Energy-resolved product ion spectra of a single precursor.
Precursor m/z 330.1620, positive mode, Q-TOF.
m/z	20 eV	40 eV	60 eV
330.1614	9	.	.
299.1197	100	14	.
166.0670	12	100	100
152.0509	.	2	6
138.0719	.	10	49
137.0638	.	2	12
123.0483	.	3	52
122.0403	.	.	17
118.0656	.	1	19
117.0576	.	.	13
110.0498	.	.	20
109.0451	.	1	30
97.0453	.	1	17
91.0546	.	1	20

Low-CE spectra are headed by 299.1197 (C17H16FN2O2+); high-CE spectra are headed by 166.0670 (C9H9FNO+).
{"adduct": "[M+H]+", "fragments": "299.1197 C17H16FN2O2+; 166.0670 C9H9FNO+; 138.0719 C8H9FN+; 137.0638 C8H8FN+; 123.0483 C7H6FN+; 122.0403 C7H5FN+; 118.0656 C8H8N+; 117.0576 C8H7N+", "formula": "C18H20FN3O2", "smiles": "CNC(=O)c1ccc(C)c(NC(=O)c2ccc(N(C)C)c(F)c2)c1"}
